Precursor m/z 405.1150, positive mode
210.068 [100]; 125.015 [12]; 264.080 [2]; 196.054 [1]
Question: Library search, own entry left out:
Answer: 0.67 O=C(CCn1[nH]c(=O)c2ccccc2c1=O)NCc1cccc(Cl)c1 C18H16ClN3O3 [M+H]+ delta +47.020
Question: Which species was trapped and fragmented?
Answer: [M+H]+
Question: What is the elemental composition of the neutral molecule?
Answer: C19H21ClN4O2S
Question: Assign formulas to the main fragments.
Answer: 210.068 C11H13ClNO+, 125.015 C7H6Cl+
Question: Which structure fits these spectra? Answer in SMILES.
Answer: O=C(CCCSc1ccc(NC(=O)C2CC2)nn1)NCc1ccccc1Cl
Question: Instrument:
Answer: Orbitrap ID-X
Question: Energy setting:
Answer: NCE 30%
